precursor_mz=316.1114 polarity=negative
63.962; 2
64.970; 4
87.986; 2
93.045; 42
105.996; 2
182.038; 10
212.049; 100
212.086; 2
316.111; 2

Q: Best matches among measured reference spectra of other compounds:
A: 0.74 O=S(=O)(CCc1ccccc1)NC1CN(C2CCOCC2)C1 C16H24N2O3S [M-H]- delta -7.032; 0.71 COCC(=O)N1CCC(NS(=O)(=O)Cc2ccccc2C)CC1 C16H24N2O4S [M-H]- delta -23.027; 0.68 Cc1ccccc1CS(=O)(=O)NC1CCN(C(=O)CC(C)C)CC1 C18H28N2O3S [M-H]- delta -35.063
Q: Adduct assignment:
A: [M-H]-
Q: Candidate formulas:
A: C10H22Cl2FN5O (+0.4 ppm), C15H21ClFNO3 (-2.3 ppm), C16H16FN3O3 (+3.5 ppm), C16H19N3O2S (-3.5 ppm); 23 CHNOPSFCl formulas within 5 ppm
Q: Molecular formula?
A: C16H19N3O2S
Q: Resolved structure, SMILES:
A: O=S(=O)(CCc1ccccc1)NC1CN(c2ccccn2)C1
Q: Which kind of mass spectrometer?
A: Orbitrap ID-X
Q: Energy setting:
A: NCE 20
